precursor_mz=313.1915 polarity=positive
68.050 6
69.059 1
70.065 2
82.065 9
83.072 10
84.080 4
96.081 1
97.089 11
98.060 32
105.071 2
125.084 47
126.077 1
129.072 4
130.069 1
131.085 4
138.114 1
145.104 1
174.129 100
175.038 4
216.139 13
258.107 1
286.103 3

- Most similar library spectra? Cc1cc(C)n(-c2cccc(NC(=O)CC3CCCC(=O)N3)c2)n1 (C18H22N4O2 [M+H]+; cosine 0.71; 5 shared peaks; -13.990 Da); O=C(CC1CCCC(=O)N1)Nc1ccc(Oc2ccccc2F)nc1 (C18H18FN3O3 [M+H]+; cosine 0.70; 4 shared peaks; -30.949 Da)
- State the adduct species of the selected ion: [M+H-H2O]+
- How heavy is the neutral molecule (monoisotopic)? 330.1943
- What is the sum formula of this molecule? C19H26N2O3
- Which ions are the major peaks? 216.139 C14H18NO+, 174.129 C12H16N+, 125.084 C7H11NO+, 98.060 C5H8NO+, 97.089 C6H11N+
- Name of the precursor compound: 6-(2-{4-[2-(hydroxymethyl)phenyl]piperidin-1-yl}-2-oxoethyl)piperidin-2-one
- Resolved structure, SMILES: O=C1CCCC(CC(=O)N2CCC(c3ccccc3CO)CC2)N1
- Instrument: Bruker timsTOF Pro 2
- Which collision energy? 40 eV
- Collision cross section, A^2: 167.4
